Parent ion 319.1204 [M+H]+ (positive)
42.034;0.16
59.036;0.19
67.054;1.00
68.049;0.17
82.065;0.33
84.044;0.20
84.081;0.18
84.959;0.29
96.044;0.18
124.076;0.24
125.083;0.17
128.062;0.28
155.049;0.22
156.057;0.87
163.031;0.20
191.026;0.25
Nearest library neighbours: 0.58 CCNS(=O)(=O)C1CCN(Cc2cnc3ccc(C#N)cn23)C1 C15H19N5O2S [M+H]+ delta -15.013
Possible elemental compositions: C17H19ClN2O2 (-1.2 ppm), C11H19F4N2O2P (+3.4 ppm), C14H20ClFN2O3 (-4.8 ppm); 27 CHNOPSFCl formulas within 5 ppm
Molecular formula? C17H19ClN2O2
Assign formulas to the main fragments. 128.062 C10H8+, 82.065 C5H8N+, 67.054 C5H7+
Canonical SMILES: NC(CNC(=O)COc1ccc(Cl)c2ccccc12)C1CC1
Identify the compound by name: N-(2-amino-2-cyclopropylethyl)-2-[(4-chloronaphthalen-1-yl)oxy]acetamide
MS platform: Orbitrap ID-X
Which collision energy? NCE 60
